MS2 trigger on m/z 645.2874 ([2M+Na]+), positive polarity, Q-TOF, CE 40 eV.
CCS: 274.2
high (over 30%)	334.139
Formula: C15H17N7O
Fragments: 334.139 C15H17N7NaO+
Rdbe: 11
